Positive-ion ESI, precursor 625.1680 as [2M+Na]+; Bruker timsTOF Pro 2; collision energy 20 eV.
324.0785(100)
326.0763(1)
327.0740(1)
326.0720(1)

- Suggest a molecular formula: C15H15N3O2S
- What's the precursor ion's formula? C30H30N6NaO4S2+
